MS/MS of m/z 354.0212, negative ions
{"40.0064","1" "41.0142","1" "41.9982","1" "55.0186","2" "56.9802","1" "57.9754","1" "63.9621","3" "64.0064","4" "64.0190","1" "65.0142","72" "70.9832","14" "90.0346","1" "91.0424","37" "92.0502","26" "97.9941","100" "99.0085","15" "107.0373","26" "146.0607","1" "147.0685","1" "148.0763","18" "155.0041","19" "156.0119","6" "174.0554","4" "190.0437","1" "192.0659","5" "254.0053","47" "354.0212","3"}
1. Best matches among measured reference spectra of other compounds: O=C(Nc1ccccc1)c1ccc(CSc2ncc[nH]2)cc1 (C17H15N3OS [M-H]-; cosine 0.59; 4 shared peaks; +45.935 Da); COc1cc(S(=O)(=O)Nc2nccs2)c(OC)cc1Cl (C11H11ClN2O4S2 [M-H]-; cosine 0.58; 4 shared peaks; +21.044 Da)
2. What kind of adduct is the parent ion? [M-H]-
3. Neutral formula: C13H13N3O5S2
4. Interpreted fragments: 254.0053 C9H8N3O2S2-; 156.0119 C6H6NO2S-; 155.0041 C6H5NO2S-; 148.0763 C9H10NO-; 99.0085 C4H3O3-; 97.9941 C3H2N2S-; 92.0502 C6H6N-; 91.0424 C6H5N-
5. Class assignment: Benzenoids > Benzene and substituted derivatives > Benzenesulfonamides
6. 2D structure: O=C(O)CCC(=O)Nc1ccc(S(=O)(=O)Nc2nccs2)cc1
7. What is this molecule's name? succinylsulfathiazole
8. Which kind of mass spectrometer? Orbitrap ID-X, MSn scans merged into one pseudo-MS2
9. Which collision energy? NCE 20/30/40/60 merged
